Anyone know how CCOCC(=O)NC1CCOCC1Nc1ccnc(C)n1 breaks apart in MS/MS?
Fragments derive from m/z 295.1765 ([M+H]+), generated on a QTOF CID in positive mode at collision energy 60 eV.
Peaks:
83.049	15
93.045	32
94.053	16
95.061	39
109.077	21
110.072	100
122.072	39
136.088	35
